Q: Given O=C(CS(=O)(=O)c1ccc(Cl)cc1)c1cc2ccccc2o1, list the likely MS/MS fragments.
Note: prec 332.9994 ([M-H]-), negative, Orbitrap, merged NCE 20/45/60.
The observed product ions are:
332.9984 100 = C16H10ClO4S-
214.9572 89 = C8H4ClO3S-
126.9951 25
117.0341 21 = C8H5O-
166.9898 11
197.9540 5 = C8H3ClO2S-
150.9950 3
60.9747 3 = CHOS-
174.0317 2
178.9804 2 = C8H3O3S-
